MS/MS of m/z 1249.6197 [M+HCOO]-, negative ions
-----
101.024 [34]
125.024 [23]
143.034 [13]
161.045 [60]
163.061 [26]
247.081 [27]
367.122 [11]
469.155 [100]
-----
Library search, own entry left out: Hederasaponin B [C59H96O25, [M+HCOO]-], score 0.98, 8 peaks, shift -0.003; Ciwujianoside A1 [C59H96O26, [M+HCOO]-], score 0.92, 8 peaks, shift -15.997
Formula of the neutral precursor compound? C59H96O25
Formula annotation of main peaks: 469.155 C18H29O14-; 367.122 C14H23O11-; 247.081 C10H15O7-; 163.061 C6H11O5-; 161.045 C6H9O5-; 143.034 C6H7O4-; 125.024 C6H5O3-; 101.024 C4H5O3-
What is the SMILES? CC1OC(OC2C(CO)OC(OC(=O)C34CCC(C)(C)CC3C3=CCC5C6(C)CCC(OC7OCC(O)C(O)C7OC7OC(CO)C(O)C(O)C7OC7OC(C)C(O)C(O)C7O)C(C)(C)C6CCC5(C)C3(C)CC4)C(O)C2O)C(O)C(O)C1O
MS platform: Orbitrap ID-X
Collision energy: NCE 20%
